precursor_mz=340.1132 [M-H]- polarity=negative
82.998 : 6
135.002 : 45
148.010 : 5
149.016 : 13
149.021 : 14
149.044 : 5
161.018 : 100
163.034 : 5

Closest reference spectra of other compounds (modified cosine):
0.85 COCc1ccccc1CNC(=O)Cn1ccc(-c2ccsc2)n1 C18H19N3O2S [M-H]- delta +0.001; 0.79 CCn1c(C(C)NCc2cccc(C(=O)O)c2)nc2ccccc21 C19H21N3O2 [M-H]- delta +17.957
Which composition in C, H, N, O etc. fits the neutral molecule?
C18H19N3O2S
Precursor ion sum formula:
C18H18N3O2S-
Best-matching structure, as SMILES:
COCc1cccc(CNC(=O)Cn2ccc(-c3ccsc3)n2)c1
Which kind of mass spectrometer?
Bruker timsTOF Pro 2
Collision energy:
40 eV
CCS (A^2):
192.1
